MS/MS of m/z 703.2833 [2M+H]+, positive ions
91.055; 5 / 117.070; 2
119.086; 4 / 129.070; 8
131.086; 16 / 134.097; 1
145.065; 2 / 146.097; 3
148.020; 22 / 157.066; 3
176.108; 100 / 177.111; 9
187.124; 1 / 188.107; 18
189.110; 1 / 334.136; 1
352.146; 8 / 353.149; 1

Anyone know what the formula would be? C20H18FN3O2
Composition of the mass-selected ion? C40H37F2N6O4+
Compound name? 3-cyano-4-fluoro-N-{[(2R,3S)-1-methyl-5-oxo-2-phenylpyrrolidin-3-yl]methyl}benzamide
Please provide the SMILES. CN1C(=O)CC(CNC(=O)c2ccc(F)c(C#N)c2)C1c1ccccc1
Instrument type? Bruker timsTOF Pro 2
CE: 60 eV
Collision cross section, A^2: 256.7
